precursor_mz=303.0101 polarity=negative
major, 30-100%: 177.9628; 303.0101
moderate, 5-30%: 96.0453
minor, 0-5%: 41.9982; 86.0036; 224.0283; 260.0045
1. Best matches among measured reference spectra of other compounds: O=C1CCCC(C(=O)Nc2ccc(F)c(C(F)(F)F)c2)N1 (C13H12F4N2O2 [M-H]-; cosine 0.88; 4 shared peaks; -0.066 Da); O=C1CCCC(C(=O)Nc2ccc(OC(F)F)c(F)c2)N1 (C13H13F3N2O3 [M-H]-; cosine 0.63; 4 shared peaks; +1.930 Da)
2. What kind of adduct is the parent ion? [M-H]-
3. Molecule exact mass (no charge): 304.0182
4. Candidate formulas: C8H3F3N6O4 (+1.9 ppm), C13H8F4O2S (-2.4 ppm), C12H11Cl2FN2O2 (-2.6 ppm), C8H11F2O8P (+4.7 ppm); 38 CHNOPSFCl formulas within 5 ppm
5. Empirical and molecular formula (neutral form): C12H11Cl2FN2O2
6. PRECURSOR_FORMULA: C12H10Cl2FN2O2-
7. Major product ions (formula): 224.0283 C11H8ClFNO-, 177.9628 C6H3Cl2FN-, 96.0453 C5H6NO-, 41.9982 CNO-
8. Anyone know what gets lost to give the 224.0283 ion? CH2ClNO
9. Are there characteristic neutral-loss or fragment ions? 41.9982 = cyanate
10. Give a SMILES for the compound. O=C1CCCC(C(=O)Nc2cc(Cl)c(F)c(Cl)c2)N1
11. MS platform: Orbitrap ID-X, MSn scans merged into one pseudo-MS2
12. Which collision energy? merged NCE 20/40/45/60
